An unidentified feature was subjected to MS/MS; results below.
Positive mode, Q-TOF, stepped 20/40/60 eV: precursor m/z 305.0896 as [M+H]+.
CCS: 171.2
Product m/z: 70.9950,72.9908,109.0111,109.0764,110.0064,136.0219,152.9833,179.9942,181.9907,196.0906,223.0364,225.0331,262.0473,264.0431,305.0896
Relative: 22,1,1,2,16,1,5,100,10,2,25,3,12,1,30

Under [M+H]+, neutral M equals 305.0896 - 1.0073 = 304.0823 Da.
Searched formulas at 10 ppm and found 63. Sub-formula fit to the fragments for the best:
C10H19ClF2N2O2S -0.2 ppm, 85%
C11H17FN4OS2 -1.5 ppm, 92%
C14H16N4S2 +2.3 ppm, 92%
Coverage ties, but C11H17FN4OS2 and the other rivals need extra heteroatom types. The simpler C14H16N4S2 is right (+2.3 ppm; RDBE 9).
Candidate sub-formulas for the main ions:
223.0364 C10H11N2S2+, loss of C4H6N2
179.9942 C8H6NS2+, loss of C6H11N3
110.0064 C5H4NS+, loss of C9H13N3S
Fragment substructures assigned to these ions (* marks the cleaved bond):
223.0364 *CCNCc1csc(-c2cccs2)n1
179.9942 *Cc1csc(-c2cccs2)n1
Matched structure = [2-(4-methyl-1H-pyrazol-1-yl)ethyl]({[2-(thiophen-2-yl)-1,3-thiazol-4-yl]methyl})amine, C14H16N4S2, Cc1cnn(CCNCc2csc(-c3cccs3)n2)c1
